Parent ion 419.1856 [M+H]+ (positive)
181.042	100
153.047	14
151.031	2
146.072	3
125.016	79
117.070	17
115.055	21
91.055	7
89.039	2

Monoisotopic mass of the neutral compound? 418.1772. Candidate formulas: C21H27ClN4O3 (+2.8 ppm), C20H28F2O7 (-4.7 ppm), C24H23FN4O2 (-5.2 ppm), C20H31ClO7 (+6.0 ppm); 152 CHNOPSFCl formulas within 10 ppm. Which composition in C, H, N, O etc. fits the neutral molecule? C21H27ClN4O3. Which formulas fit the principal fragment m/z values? 181.042 C10H10ClO+; 125.016 C7H6Cl+; 115.055 C9H7+. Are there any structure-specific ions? 125.016 = chlorobenzyl; 91.055 = benzyl/tropylium. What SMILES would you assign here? CCCc1cc(C(=O)N2CCCC(c3n[nH]cc3NC(=O)COC)C2)ccc1Cl. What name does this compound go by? N-{3-[1-(4-chloro-3-propylbenzoyl)piperidin-3-yl]-1H-pyrazol-4-yl}-2-methoxyacetamide. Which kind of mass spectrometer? Bruker timsTOF Pro 2. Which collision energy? 60 eV. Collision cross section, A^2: 202.9.
